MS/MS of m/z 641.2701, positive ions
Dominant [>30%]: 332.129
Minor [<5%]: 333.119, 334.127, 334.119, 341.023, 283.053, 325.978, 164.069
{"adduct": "[2M+Na]+", "formula": "C16H23NO3S", "smiles": "CS(=O)(=O)CC1CCN(C(=O)Cc2cccc(CC)c2)C1", "name": "2-(3-ethylphenyl)-1-[3-(methanesulfonylmethyl)pyrrolidin-1-yl]ethan-1-one", "instrument": "Bruker timsTOF Pro 2", "collision_energy": "60 eV", "ccs": "237.7"}
